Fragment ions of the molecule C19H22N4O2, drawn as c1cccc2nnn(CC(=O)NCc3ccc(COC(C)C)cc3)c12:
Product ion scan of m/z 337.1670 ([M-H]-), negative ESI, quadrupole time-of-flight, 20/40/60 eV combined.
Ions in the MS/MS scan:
intermediate (5–30 %): 204.1029	132.0556	116.0507
dominant (> 30 %): 337.1668	118.0417	104.0509	77.0402
